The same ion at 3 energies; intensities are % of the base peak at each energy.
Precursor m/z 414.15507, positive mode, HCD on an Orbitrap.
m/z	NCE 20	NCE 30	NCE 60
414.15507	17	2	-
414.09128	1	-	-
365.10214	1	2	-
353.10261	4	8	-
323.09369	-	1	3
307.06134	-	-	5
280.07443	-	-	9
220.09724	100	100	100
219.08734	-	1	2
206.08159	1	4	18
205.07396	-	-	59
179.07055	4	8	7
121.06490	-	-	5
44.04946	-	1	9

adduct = [M+H]+
formula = C22H23NO7
class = Phthalide isoquinolines
smiles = COc1ccc2c(c1OC)C(=O)OC2C1c2c(cc3c(c2OC)OCO3)CCN1C
name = noscapine
